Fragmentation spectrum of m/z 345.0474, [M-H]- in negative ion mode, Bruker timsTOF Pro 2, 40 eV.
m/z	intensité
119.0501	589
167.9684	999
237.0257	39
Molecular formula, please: C17H15ClN2O2S. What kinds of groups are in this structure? amide, phenol, benzene ring, pyridine, thiophene, aryl chloride. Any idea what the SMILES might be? CC(c1cccc(O)c1)N(C)C(=O)c1sc2ncccc2c1Cl.
